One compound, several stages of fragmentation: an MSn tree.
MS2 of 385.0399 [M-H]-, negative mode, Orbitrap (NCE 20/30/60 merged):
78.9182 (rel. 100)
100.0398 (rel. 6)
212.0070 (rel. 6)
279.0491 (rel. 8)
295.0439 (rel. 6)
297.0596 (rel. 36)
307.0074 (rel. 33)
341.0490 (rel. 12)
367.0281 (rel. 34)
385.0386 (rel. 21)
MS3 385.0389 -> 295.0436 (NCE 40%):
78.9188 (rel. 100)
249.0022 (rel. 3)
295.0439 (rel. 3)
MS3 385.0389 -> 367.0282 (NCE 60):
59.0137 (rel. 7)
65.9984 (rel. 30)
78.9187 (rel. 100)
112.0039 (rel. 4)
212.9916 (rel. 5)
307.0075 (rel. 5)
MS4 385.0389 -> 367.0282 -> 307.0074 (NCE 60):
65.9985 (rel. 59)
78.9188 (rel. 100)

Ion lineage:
C15H18BrN2O5- -(C2H2O4)-> C13H16BrN2O-
C15H18BrN2O5- -(H2O)-> C15H16BrN2O4- -(C2H4O2)-> C13H12BrN2O2-
1. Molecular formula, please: C15H19BrN2O5
2. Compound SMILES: Cc1cc(C)c(NC(=O)CN(CC(=O)O)CC(=O)O)c(C)c1Br
3. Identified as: Mebrofenin
